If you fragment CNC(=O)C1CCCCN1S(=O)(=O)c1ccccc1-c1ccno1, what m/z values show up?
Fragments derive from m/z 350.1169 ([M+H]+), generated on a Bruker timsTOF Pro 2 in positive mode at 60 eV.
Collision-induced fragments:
82.065 : 4 C5H8N+
83.073 : 3 C5H9N+
84.081 : 30 C5H10N+
89.039 : 100
90.034 : 3 C6H4N+
97.011 : 17 C5H5S+
101.039 : 6
108.003 : 3
109.011 : 18
116.050 : 43 C8H6N+
125.006 : 9 C6H5OS+
134.006 : 7 C7H4NS+
135.999 : 8
144.045 : 4 C9H6NO+
151.993 : 3
153.001 : 32 C7H5O2S+
Ion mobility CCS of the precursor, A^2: 170.2
